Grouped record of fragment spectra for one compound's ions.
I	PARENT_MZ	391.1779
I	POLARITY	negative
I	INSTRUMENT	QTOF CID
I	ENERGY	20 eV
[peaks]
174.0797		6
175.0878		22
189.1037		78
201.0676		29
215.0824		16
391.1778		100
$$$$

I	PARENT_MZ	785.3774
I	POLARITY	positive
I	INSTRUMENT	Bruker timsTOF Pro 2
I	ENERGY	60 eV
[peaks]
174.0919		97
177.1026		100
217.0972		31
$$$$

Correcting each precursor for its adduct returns 392.1852 from 391.1779 as [M-H]-, 392.1851 from 785.3774 as [2M+H]+.
{"formula": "C22H24N4O3", "fragments": "from the [M-H]- precursor, 215.0824 C12H11N2O2-, 201.0676 C11H9N2O2-, 189.1037 C11H13N2O-, 175.0878 C10H11N2O-, 174.0797 C10H10N2O-", "smiles": "COc1ccc2[nH]cc(CCNC(=O)Nc3ccc(NC(=O)C4CC4)cc3)c2c1"}
